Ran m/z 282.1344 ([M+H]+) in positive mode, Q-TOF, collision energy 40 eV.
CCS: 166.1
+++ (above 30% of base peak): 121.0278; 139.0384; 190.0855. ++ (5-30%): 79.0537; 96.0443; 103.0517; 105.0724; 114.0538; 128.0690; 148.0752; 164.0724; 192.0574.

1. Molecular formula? C14H19NO5
2. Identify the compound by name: 5-{[1-(2-ethoxycyclopropyl)-N-methylformamido]methyl}-2-methylfuran-3-carboxylic acid
3. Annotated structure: CCOC1CC1C(=O)N(C)Cc1cc(C(=O)O)c(C)o1
